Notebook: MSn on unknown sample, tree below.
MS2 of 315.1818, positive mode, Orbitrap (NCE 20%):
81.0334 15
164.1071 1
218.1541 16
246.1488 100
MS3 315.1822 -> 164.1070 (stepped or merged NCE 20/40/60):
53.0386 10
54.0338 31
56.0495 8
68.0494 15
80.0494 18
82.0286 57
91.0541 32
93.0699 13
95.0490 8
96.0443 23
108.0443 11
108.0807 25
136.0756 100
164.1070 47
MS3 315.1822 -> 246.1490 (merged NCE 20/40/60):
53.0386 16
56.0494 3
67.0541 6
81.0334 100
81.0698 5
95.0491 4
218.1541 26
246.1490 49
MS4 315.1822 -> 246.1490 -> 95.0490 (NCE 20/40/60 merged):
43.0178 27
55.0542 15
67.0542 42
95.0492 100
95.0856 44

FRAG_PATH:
C17H23N4O2+ -(C7H9N3O)-> C10H14NO+
C17H23N4O2+ -(C2H3N3)-> C15H20NO2+ -(C9H13NO)-> C6H7O+
What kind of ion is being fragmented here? [M+H]+
Provide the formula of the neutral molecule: C17H22N4O2
Structure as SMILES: C1CCCC12CCN(C(=O)c1ccc(Cn3ccnn3)o1)CC2
